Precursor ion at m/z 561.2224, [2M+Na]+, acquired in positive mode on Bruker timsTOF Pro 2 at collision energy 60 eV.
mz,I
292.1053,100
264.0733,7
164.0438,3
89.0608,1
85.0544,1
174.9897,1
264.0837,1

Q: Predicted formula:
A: C15H15N3O2
Q: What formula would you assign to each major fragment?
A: 292.1053 C15H15N3NaO2+
Q: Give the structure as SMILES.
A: Cc1nnc(CC(=O)N2C3CCC2c2ccccc23)o1
